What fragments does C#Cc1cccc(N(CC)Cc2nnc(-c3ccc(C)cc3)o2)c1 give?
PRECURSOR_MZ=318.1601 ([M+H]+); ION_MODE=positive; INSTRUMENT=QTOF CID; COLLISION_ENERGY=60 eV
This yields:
75.024 / 37 C6H3+ | 77.040 / 123 C6H5+ | 101.039 / 195 C8H5+ | 102.047 / 193 C8H6+ | 103.055 / 295 C8H7+ | 115.055 / 51 C9H7+ | 128.052 / 86 C9H6N+ | 129.059 / 70 C9H7N+ | 130.066 / 1000 C9H8N+ | 142.066 / 43 C10H8N+ | 143.073 / 40 C10H9N+ | 158.098 / 187 C11H12N+
